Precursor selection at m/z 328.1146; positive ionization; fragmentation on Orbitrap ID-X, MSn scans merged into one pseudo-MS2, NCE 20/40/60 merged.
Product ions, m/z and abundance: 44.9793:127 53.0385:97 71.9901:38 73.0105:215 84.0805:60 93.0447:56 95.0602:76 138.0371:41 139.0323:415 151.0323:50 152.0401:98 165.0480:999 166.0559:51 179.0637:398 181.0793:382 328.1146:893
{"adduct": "[M+H]+", "formula": "C14H21N3O2S2", "fragments": "179.0637 C9H11N2S+, 165.0480 C8H9N2S+, 139.0323 C6H7N2S+", "diagnostic_ions": "84.0805 = tetrahydropyridinium (piperidine type)", "groups": "sulfonamide; piperidine; imidazole; thiazole", "name": "1-{[2-METHYL-6-(PROPAN-2-YL)IMIDAZO[2,1-B][1,3]THIAZOL-5-YL]SULFONYL}PIPERIDINE", "smiles": "Cc1cn2c(S(=O)(=O)N3CCCCC3)c(C(C)C)nc2s1"}
